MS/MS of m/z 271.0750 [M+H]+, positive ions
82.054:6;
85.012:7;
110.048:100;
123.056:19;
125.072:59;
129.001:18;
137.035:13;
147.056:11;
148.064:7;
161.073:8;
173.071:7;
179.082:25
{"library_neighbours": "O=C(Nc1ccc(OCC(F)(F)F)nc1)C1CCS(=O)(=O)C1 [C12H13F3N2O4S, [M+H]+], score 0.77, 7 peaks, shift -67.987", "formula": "C11H14N2O4S", "groups": "amide, sulfone, methoxy, pyridine", "smiles": "C1CC(C(=O)Nc2cccnc2OC)CS1(=O)=O", "name": "N-(2-methoxypyridin-3-yl)-1,1-dioxo-1lambda6-thiolane-3-carboxamide", "instrument": "Bruker timsTOF Pro 2", "collision_energy": "40 eV", "ccs": "160.0"}
